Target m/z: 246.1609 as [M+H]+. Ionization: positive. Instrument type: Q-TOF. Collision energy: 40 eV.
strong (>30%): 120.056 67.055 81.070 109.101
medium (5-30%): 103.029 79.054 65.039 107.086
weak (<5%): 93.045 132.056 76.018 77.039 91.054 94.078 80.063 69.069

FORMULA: C14H19N3O
SMILES: N#Cc1ccc(NC2CCCCC2CCO)nc1
